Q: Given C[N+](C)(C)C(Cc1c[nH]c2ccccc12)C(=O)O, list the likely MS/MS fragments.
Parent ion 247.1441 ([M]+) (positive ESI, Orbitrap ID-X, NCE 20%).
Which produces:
+++, over 30% at m/z 60.0807; 188.0709.
++, 5 to 30% at m/z 146.0602.
+, up to 5% at m/z 144.0809.
